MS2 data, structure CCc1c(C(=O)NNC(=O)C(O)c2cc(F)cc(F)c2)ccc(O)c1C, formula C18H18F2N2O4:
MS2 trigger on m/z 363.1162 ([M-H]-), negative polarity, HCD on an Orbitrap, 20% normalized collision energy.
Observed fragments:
**+++ > 30 %** 201.0480 [C8H7F2N2O2-] 363.1150 [C18H17F2N2O4-]
**++ 5–30 %** 41.9983 [CNO-] 85.0043 [C2HN2O2-] 178.0873 [C10H12NO2-] 227.0271 [C9H5F2N2O3-]
**+ ≤ 5 %** 184.0212 [C8H4F2NO2-] 193.0982 [C10H13N2O2-]
